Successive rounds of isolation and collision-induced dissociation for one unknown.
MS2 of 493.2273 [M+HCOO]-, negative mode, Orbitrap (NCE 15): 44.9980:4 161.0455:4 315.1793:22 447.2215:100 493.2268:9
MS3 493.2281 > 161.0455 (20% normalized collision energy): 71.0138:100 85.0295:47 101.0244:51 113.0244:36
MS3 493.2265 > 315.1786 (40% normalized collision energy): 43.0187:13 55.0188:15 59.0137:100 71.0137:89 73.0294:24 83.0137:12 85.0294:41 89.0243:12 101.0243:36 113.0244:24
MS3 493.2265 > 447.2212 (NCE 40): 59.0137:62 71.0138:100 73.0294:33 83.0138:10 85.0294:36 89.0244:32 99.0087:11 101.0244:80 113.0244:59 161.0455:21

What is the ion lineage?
C22H37O12- -(C16H28O7)-> C6H9O5-
C22H37O12- -(CH2O2)-> C21H35O10-
Q: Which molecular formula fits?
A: C21H36O10
Q: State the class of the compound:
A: Fatty Acyls / Fatty acyl glycosides
Q: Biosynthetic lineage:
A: Terpenoids; Monoterpenoids; Acyclic monoterpenoids
Q: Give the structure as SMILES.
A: C=CC(C)(CCC=C(C)C)OC1OC(COC2OCC(O)C(O)C2O)C(O)C(O)C1O
Q: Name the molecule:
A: (R)-Linalyl beta-vicianoside
Q: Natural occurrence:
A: Vincetoxicum mongolicum
